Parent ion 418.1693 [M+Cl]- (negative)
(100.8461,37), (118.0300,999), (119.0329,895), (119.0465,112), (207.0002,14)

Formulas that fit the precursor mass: C19H30ClF4N (-1.0 ppm), C12H24F3N9O2 (-1.6 ppm), C22H26FN3O2 (-2.6 ppm); 51 CHNOPSFCl formulas within 10 ppm
Write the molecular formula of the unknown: C22H26FN3O2
Degrees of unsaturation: 11
Inferred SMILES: CC(=O)NCC1CCCN(C(C(=O)Nc2ccc(F)cc2)c2ccccc2)C1
Instrument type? Bruker timsTOF Pro 2
CE: 60 eV
CCS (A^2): 284.2
